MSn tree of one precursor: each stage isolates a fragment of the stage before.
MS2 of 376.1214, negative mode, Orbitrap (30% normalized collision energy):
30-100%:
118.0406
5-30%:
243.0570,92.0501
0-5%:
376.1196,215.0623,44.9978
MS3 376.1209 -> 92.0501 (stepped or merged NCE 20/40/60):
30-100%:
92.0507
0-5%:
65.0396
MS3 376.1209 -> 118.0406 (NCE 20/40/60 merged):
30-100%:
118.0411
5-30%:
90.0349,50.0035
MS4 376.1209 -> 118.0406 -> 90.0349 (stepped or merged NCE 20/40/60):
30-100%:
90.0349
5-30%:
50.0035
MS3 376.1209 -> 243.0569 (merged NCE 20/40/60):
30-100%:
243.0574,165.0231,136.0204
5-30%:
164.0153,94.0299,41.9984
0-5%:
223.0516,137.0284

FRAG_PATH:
C20H15FN5O2- -(C14H11FN2O2)-> C6H4N3- -(N2)-> C6H4N-
State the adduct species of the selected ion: [M-H]-
Q: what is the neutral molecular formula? C20H16FN5O2
Proposed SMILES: O=C(Cn1nnc2ccccc21)NCc1ccc(Oc2cccnc2)c(F)c1
Identify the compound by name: 2-(1H-1,2,3-benzotriazol-1-yl)-N-{[3-fluoro-4-(pyridin-3-yloxy)phenyl]methyl}acetamide
